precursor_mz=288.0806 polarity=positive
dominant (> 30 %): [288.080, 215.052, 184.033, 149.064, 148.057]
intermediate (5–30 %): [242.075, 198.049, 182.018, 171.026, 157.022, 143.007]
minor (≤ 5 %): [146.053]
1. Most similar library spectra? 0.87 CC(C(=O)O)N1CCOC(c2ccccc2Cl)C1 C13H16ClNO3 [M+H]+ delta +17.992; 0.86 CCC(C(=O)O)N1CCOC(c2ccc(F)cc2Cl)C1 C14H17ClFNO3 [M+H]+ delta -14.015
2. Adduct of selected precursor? [M+H]+
3. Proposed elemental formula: C13H15ClFNO3
4. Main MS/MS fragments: 242.075 C12H14ClFNO+, 184.033 C9H8ClFN+, 182.018 C9H6ClFN+, 149.064 C9H8FN+, 148.057 C9H7FN+
5. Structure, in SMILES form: CC(C(=O)O)N1CCOC(c2ccc(F)c(Cl)c2)C1
6. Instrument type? Bruker timsTOF Pro 2
7. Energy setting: 20/40/60 eV combined
8. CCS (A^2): 167.3
